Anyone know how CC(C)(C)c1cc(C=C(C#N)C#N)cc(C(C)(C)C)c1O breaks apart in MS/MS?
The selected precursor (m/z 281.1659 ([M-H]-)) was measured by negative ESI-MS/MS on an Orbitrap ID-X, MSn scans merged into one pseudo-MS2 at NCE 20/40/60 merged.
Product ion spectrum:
219.0558 [0.025]  233.0714 [0.198]  235.0870 [0.132]  236.0949 [0.034]  247.0870 [0.043]  249.1024 [0.759]  250.1103 [0.177]  251.1181 [0.127]  265.1336 [1.000]  281.1647 [0.167]
